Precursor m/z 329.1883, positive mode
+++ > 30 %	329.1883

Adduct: [M+H]+. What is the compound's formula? C17H21FN6. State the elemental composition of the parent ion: C17H22FN6+. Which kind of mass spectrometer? Orbitrap ID-X. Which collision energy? NCE 20.
